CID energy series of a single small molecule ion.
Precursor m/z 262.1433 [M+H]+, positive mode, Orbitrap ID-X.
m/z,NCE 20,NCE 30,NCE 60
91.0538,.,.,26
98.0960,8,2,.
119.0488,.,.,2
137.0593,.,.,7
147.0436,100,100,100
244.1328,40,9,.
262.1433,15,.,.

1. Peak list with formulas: 244.1328 C15H18NO2+, 147.0436 C9H7O2+, 91.0538 C7H7+
2. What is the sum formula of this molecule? C15H19NO3
3. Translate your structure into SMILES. CC1(O)CCCN(C(=O)c2ccc3c(c2)CCO3)C1
